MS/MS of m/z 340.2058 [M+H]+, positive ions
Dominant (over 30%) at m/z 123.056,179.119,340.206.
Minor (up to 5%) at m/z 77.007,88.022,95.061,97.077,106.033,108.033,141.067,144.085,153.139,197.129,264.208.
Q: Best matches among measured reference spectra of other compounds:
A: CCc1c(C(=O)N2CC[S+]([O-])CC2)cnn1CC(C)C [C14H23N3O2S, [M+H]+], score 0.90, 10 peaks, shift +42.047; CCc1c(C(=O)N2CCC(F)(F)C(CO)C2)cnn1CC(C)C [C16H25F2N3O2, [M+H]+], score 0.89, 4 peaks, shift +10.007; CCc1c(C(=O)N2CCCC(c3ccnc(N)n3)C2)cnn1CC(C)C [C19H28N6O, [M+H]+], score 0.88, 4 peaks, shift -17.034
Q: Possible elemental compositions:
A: C17H29N3O2S (+1.4 ppm), C14H31Cl2N5 (+8.5 ppm), C13H25N9S (+9.3 ppm); 27 CHNOPSFCl formulas within 10 ppm
Q: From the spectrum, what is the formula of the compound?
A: C17H29N3O2S
Q: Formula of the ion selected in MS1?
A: C17H30N3O2S+
Q: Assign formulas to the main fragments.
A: 179.119 C10H15N2O+; 144.085 C7H14NS+; 123.056 C6H7N2O+; 95.061 C5H7N2+; 88.022 C3H6NS+
Q: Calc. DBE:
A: 5
Q: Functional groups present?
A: amide, pyrazole
Q: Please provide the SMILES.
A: CCc1c(C(=O)N2CCS(=O)C(C)(C)CC2)cnn1CC(C)C
Q: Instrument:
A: Bruker timsTOF Pro 2
Q: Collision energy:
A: 20/40/60 eV combined
Q: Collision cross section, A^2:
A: 183.1
